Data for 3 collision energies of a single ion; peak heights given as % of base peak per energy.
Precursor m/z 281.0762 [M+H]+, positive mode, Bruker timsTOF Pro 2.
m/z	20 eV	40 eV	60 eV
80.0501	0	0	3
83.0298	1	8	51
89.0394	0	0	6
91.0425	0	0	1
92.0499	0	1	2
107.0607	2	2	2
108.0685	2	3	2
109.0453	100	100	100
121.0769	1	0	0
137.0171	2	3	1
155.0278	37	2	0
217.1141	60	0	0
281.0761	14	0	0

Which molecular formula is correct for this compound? C13H13FN2O2S. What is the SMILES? Cc1cccnc1NS(=O)(=O)Cc1cccc(F)c1.
